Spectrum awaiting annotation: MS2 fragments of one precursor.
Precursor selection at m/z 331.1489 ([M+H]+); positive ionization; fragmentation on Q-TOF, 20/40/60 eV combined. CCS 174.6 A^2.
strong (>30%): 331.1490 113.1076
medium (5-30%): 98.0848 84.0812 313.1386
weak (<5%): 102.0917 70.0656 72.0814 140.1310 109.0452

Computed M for [M+H]+: 331.1489 - 1.0073 = 330.1416
57 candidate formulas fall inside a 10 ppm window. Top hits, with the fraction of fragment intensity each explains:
C13H17F3N6O +0.1 ppm, 82%
C9H23ClN6O5 -0.7 ppm, 79%
C15H23FN2O3S +0.9 ppm, 82%
C8H23FN8OS2 -1.2 ppm, 79%
C14H22N2O7 -3.3 ppm, 73%
No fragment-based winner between C15H23FN2O3S and C13H17F3N6O; C15H23FN2O3S is assigned (+0.9 ppm, RDBE 5).
Given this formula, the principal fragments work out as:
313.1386 C15H22FN2O2S+, loss of water (H2O)
113.1076 C6H13N2+, loss of C9H11FO3S
102.0917 C5H12NO+, loss of C10H12FNO2S
98.0848 C5H10N2+, loss of C10H14FO3S
84.0812 C5H10N+, loss of C10H14FNO3S
72.0814 C4H10N+, loss of C11H14FNO3S
70.0656 C4H8N+, loss of C11H16FNO3S
Assigned: 1-[4-(3-fluoro-2-methylbenzenesulfonyl)-3-methylpiperazin-1-yl]propan-2-ol / C15H23FN2O3S / Cc1c(F)cccc1S(=O)(=O)N1CCN(CC(C)O)CC1C
